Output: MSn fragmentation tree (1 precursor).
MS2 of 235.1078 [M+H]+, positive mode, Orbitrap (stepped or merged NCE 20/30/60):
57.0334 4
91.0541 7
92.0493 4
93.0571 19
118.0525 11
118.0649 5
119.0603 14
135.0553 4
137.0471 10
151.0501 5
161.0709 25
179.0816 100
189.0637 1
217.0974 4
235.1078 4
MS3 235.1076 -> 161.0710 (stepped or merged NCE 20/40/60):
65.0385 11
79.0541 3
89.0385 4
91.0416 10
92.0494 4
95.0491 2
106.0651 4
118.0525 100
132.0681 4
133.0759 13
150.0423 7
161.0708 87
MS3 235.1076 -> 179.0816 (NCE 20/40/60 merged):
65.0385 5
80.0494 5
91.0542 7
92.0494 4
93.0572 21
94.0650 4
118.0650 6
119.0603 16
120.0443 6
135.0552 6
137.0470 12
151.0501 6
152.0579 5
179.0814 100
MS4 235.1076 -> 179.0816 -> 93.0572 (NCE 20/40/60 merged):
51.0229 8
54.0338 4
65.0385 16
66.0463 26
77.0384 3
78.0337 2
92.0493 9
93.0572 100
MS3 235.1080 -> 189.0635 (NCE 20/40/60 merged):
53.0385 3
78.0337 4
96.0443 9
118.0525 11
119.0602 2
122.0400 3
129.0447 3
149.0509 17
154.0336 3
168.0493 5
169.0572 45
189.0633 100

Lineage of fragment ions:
C12H15N2O3+ -(C3H6O2)-> C9H9N2O+
C12H15N2O3+ -(C3H4O)-> C9H11N2O2+ -(C3H4NO2)-> C6H7N+
What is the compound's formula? C12H14N2O3
Elucidated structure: CC1Nc2ccc(C(=O)O)cc2NC(=O)C1C
